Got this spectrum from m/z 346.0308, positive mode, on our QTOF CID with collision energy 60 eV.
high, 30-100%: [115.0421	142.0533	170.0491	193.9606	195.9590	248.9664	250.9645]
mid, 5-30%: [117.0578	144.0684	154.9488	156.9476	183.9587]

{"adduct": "[M+H]+", "formula": "C14H12BrN5O", "smiles": "Cn1nccc1NC(=O)c1cn(-c2ccc(Br)cc2)cn1"}
